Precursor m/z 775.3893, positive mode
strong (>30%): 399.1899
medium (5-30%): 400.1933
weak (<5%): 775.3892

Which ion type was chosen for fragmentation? [2M+Na]+. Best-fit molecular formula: C20H28N2O5. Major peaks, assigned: 399.1899 C20H28N2NaO5+. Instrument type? Bruker timsTOF Pro 2. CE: 20 eV. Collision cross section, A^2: 275.1.
